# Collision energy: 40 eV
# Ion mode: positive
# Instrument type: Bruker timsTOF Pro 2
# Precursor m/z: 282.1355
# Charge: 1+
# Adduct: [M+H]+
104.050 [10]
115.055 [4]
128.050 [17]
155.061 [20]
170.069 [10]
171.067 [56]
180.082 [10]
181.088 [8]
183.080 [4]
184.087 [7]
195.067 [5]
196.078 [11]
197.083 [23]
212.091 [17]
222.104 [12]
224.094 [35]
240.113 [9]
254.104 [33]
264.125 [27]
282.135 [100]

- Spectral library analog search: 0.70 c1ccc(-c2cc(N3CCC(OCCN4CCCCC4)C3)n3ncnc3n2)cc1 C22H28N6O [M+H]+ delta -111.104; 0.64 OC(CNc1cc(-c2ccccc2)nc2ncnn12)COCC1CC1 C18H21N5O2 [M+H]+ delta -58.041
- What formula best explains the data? C15H15N5O
- Which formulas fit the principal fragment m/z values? 254.104 C13H12N5O+; 224.094 C12H10N5+; 171.067 C9H7N4+
- Assigned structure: OC1CCN(c2cc(-c3ccccc3)nc3ncnn23)C1
